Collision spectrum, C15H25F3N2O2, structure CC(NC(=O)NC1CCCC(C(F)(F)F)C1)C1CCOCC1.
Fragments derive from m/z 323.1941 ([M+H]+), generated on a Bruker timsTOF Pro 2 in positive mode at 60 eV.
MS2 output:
High (above 30% of base peak): 95.0860 [C7H11+], 109.0455, 111.0614, 131.0676 [C7H9F2+] | Mid (5-30%): 67.0550 [C5H7+], 69.0702 [C5H9+], 77.0393, 83.0857 [C6H11+], 91.0548, 93.0704 [C7H9+], 95.0295, 103.0360 [C5H5F2+], 113.0967 [C7H13O+] | Low (below 5%): 71.0499 [C4H7O+], 73.0457 [C4H6F+], 79.0543 [C6H7+], 80.0631 [C6H8+], 85.0449 [C5H6F+], 96.0372 [C6H5F+], 123.0425 [C5H6F3+]
CCS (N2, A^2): 173.4
